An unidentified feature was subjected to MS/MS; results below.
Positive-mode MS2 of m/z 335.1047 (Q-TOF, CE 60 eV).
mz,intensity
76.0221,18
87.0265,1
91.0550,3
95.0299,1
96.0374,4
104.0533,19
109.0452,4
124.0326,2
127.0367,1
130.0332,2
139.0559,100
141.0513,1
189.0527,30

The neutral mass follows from [M+H]+ as 335.1047 - 1.0073 = 334.0974 Da.
88 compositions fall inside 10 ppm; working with C14H17F3N2O2S (+3.4 ppm; RDBE 6).
Working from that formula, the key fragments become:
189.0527 C9H8F3O+, loss of C5H10N2OS
104.0533 C4H10NS+, loss of C10H8F3NO2
76.0221 C2H6NS+, loss of C12H12F3NO2
Which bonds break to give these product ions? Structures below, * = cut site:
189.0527 *C(c1ccc(OC)cc1)C(F)(F)F
104.0533 *N1CCSCC1
Here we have N-[2,2,2-trifluoro-1-(4-methoxyphenyl)ethyl]thiomorpholine-4-carboxamide, C14H17F3N2O2S, whose SMILES is FC(F)(F)C(NC(=O)N1CCSCC1)c1ccc(OC)cc1.
